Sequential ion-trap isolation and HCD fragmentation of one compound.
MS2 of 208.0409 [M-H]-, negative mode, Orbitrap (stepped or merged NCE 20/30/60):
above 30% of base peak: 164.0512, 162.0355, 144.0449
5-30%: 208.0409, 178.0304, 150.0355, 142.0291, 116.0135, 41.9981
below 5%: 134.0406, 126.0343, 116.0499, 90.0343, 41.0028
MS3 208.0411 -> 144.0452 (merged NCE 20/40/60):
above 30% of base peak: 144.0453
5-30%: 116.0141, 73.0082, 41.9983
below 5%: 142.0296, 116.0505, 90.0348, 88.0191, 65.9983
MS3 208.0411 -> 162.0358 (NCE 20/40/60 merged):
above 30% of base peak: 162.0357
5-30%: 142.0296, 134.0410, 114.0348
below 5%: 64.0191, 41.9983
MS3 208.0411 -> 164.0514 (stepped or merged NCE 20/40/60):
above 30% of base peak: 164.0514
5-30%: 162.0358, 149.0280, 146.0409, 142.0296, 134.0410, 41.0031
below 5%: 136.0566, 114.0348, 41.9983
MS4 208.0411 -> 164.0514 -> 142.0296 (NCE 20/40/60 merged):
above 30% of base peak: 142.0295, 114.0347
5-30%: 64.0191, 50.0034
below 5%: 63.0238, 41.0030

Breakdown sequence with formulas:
C10H7FNO3- -(CHFO2)-> C9H6NO-
C10H7FNO3- -(CH2O2)-> C9H5FNO-
C10H7FNO3- -(CO2)-> C9H7FNO- -(FH3)-> C9H4NO-
1. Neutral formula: C10H8FNO3
2. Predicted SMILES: O=C1CCc2cc(C(=O)O)c(F)cc2N1
